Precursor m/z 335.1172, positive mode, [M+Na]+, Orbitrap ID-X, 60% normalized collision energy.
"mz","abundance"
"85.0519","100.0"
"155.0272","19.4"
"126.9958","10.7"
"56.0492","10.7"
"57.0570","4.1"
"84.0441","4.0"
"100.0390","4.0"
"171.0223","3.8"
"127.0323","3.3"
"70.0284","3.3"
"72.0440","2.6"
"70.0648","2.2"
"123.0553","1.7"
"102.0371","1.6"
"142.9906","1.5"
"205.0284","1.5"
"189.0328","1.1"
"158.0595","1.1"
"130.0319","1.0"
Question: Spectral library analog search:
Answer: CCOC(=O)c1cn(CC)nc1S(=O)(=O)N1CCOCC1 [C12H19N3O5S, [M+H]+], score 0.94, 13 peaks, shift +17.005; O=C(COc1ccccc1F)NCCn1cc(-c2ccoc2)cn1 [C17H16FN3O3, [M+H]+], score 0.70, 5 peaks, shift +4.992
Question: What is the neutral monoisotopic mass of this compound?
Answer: 312.1274
Question: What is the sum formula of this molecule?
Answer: C18H17FN2O2
Question: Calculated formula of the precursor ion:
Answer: C18H17FN2NaO2+
Question: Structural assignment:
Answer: CC(=O)Nc1cccc(NC(=O)C2(c3ccc(F)cc3)CC2)c1
